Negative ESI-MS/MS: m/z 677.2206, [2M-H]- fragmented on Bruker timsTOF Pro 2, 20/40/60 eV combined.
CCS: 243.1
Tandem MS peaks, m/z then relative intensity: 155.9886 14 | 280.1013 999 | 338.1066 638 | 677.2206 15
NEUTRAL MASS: 339.1140
PRECURSOR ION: C32H41N2O10S2-
FRAGMENTS: 338.1066 C16H20NO5S-, 280.1013 C14H18NO3S-
FORMULA: C16H21NO5S
RDBE: 7
GROUPS: carboxylic acid; sulfonamide; benzene ring; pyrrolidine
NAME: rac-2-{4-[(3aR,7aR)-octahydro-1H-indole-1-sulfonyl]phenoxy}acetic acid
SMILES: O=C(O)COc1ccc(S(=O)(=O)N2CCC3CCCCC32)cc1
